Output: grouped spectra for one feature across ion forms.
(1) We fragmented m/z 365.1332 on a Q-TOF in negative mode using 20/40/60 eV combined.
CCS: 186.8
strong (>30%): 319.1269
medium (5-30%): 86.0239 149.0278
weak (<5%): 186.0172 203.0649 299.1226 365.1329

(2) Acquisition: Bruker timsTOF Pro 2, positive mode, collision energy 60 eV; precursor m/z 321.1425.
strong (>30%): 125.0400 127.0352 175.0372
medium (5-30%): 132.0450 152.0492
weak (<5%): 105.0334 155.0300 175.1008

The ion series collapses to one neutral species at 320.1350 from 365.1332 as [M+HCOO]-; 320.1352 from 321.1425 as [M+H]+.
FORMULA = C14H19F3N2O3
FRAGMENTS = from the [M+HCOO]- precursor, 319.1269 C14H18F3N2O3-; 186.0172 C8H3F3NO-; 86.0239 C3H4NO2-
SMILES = CC(C)Oc1ccc(CNC(=O)NCCO)c(C(F)(F)F)c1
